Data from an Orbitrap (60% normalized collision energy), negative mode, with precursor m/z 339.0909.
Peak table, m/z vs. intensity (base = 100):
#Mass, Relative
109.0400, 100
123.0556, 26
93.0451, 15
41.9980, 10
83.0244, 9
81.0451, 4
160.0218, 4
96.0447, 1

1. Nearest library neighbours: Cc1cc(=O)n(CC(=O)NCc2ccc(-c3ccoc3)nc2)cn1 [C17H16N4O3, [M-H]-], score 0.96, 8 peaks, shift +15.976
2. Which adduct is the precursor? [M-H]-
3. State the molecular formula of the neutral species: C17H16N4O2S
4. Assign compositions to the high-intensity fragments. 123.0556 C6H7N2O-; 109.0400 C5H5N2O-; 93.0451 C5H5N2-; 81.0451 C4H5N2-; 41.9980 CNO-
5. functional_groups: amide, pyridine, thiophene, pyrimidine
6. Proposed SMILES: Cc1cc(=O)n(CC(=O)NCc2cccnc2-c2cccs2)cn1
